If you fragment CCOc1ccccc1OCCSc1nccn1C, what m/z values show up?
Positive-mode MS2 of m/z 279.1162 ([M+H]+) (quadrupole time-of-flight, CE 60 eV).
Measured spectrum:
strong (>30%): 121.029 [C7H5O2+] 115.033 [C4H7N2S+] 114.025 [C4H6N2S+] 113.018 [C4H5N2S+] 91.055 [C7H7+] 81.035 [C5H5O+] 77.040 [C6H5+] 71.992
medium (5-30%): 109.029 [C6H5O2+] 107.050 [C7H7O+] 94.042 [C6H6O+] 93.034 [C6H5O+] 88.023 86.007 83.062 [C4H7N2+] 81.046 [C4H5N2+]
